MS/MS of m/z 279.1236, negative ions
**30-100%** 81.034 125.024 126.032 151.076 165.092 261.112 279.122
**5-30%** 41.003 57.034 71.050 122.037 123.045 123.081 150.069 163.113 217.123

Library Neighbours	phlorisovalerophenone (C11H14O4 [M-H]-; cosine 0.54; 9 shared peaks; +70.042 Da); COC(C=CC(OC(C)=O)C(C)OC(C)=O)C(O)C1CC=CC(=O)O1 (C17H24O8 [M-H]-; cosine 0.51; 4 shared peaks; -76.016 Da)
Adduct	[M-H]-
Neutral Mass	280.1311
Candidate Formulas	C15H20O5 (-0.7 ppm), C8H20N6O3S (-3.2 ppm), C16H21FOS (+4.1 ppm); 12 CHNOPSFCl formulas within 5 ppm
Formula	C15H20O5
Fragments	261.112 C15H17O4-; 217.123 C14H17O2-
Np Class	Terpenoids / Sesquiterpenoids
Smiles	CC1=C2CC3OC3(C)CCC3OC3(C)CC2(O)OC1=O
Reported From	Smyrnium perfoliatum, Smyrnium olusatrum
Instrument	Orbitrap ID-X, MSn scans merged into one pseudo-MS2
Collision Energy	stepped or merged NCE 15/20/40/60
